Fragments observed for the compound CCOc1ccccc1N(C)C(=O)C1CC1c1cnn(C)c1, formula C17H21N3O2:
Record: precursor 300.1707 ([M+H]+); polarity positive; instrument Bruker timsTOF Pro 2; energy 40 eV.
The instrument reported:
peaks = [(121.0763,100.0,"C7H9N2+"),(94.0653,45.1,"C6H8N+"),(149.0714,44.8,"C8H9N2O+"),(80.0496,32.3,"C5H6N+"),(108.0445,16.9),(122.0602,15.4,"C7H8NO+"),(134.0489,15.2,"C7H6N2O+"),(104.0497,13.3,"C7H6N+"),(123.0677,12.6,"C7H9NO+"),(150.0554,12.3,"C8H8NO2+"),(105.0464,9.6,"C6H5N2+"),(106.0524,9.2,"C6H6N2+")]
